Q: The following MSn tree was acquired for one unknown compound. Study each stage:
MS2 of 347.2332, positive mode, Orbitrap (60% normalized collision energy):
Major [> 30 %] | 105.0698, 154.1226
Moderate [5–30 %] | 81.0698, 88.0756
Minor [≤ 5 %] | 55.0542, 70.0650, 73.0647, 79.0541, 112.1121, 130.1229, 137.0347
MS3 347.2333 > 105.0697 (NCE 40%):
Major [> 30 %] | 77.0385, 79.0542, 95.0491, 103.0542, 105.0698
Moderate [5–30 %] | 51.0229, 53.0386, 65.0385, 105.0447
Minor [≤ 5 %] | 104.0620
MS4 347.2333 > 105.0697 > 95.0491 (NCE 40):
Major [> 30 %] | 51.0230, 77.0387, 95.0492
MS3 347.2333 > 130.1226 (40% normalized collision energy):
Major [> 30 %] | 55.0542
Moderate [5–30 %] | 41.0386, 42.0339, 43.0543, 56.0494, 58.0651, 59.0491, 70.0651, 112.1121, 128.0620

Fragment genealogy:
C20H31N2O3+ -(C12H22N2O3)-> C8H9+
{"adduct": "[M+H]+", "formula": "C20H30N2O3", "smiles": "COCc1cccc(CNC(=O)CC2(N3CCOCC3)CCCC2)c1"}
